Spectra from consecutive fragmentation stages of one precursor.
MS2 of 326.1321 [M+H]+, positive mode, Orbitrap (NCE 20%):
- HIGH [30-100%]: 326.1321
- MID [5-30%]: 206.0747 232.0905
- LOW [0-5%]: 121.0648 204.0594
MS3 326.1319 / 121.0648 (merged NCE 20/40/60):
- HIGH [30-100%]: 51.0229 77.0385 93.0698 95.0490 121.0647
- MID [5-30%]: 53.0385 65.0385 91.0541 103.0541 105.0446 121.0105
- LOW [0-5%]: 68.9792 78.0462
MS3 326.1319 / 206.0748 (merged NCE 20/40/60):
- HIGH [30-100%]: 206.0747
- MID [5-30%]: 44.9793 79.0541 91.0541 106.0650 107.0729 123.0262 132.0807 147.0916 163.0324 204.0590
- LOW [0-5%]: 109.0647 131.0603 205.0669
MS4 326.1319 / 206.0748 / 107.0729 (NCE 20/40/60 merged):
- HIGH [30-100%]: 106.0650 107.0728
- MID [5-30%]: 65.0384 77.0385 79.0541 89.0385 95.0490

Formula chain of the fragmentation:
C18H20N3OS+, minus C10H11N3S gives C8H9O+
C18H20N3OS+, minus C8H8O gives C10H12N3S+
1. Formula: C18H19N3OS
2. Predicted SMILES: Cc1cccc(-n2c(C)nnc2SCCOc2ccccc2)c1
